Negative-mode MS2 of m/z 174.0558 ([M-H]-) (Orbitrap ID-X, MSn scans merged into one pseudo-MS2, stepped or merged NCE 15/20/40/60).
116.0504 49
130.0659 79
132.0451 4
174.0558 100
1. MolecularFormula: C10H9NO2
2. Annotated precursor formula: C10H8NO2-
3. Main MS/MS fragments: 130.0659 C9H8N-, 116.0504 C8H6N-
4. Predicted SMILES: O=C(O)Cn1ccc2ccccc21
